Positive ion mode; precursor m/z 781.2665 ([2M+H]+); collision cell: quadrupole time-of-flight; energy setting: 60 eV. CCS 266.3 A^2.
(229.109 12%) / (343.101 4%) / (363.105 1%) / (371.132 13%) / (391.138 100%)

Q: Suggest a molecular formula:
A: C19H17F3N4O2
Q: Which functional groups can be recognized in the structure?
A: amide, benzene ring, trifluoromethyl
Q: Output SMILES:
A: CCn1cnnc1-c1cccc(NC(=O)COc2cccc(C(F)(F)F)c2)c1
